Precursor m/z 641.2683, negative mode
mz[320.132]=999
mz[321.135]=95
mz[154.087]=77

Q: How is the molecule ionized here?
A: [2M-H]-
Q: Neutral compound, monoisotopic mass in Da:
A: 321.1376
Q: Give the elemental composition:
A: C17H20FNO4
Q: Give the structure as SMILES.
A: O=C(O)C(CNC(=O)C12CCCC1OCC2)c1ccc(F)cc1
Q: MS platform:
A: Bruker timsTOF Pro 2
Q: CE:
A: 20 eV
Q: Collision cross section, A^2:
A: 248.6
